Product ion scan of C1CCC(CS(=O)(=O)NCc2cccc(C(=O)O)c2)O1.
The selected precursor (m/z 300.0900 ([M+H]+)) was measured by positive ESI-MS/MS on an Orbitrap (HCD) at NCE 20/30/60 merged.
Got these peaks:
{46.9949, 6; 62.0184, 27; 67.0541, 15; 79.0210, 12; 79.0539, 17; 91.0538, 9; 95.0488, 12; 107.0488, 14; 119.0491, 16; 135.0441, 100}
